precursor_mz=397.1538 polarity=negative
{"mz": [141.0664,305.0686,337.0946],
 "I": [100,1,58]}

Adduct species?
[M-H]-
MolecularFormula:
C19H27ClN2O5
To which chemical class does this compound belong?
Organic acids and derivatives > Peptidomimetics > Hybrid peptides
Functional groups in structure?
ester, amide, methoxy, carbamate, benzene ring, aryl chloride
2D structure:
COC(=O)CC(NC(=O)C(NC(=O)OC(C)C)C(C)C)c1ccc(Cl)cc1
Q: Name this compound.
(S,S)-Valifenalate
Instrument:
Orbitrap ID-X
Energy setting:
NCE 15%
